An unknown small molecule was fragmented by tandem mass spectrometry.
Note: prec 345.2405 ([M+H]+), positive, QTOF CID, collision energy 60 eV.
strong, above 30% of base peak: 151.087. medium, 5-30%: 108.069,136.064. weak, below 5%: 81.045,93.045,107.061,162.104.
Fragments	151.087 C8H11N2O+; 108.069 C6H8N2+
Formula	C18H28N6O
Rdbe	8
Smiles	CC(C)c1nc(C2CCCCN2C(=O)c2cc(C(C)C)n(C)n2)n[nH]1
